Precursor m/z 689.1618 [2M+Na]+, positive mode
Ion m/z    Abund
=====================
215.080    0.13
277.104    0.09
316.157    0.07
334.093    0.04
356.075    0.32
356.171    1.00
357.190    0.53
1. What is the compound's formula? C14H15ClF3N3O
2. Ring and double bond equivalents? 7
3. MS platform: Bruker timsTOF Pro 2
4. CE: 60 eV
5. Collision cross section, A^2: 261.1
